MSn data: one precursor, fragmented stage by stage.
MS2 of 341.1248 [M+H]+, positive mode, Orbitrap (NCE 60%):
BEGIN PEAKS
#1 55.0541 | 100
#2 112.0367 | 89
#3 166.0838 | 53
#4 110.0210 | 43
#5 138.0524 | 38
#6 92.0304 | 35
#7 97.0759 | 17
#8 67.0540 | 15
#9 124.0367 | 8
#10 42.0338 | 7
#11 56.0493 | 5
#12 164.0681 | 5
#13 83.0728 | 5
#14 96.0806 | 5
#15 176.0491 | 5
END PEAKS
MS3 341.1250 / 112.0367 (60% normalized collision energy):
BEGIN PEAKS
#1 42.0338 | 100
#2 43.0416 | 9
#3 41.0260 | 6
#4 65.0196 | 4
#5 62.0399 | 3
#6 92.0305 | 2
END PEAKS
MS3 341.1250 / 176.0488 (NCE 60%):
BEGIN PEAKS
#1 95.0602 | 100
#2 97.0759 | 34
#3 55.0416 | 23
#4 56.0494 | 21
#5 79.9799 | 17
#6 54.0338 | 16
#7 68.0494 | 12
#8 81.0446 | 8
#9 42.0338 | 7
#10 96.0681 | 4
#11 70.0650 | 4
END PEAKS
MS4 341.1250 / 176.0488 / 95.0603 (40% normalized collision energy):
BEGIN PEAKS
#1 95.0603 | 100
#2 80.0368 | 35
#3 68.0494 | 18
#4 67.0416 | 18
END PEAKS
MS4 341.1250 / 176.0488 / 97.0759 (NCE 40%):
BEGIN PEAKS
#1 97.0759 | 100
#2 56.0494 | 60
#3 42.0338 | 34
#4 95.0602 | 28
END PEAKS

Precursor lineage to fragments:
C12H20F3N4O2S+, minus C9H15N3O2S gives C3H5F3N+
C12H20F3N4O2S+, minus C7H10F3N gives C5H10N3O2S+, minus H3NO2S gives C5H7N2+
C12H20F3N4O2S+, minus C7H10F3N gives C5H10N3O2S+, minus HNO2S gives C5H9N2+
Formula: C12H19F3N4O2S
Smiles: Cc1cnn(C)c1S(=O)(=O)NC1CCN(CC(F)(F)F)CC1
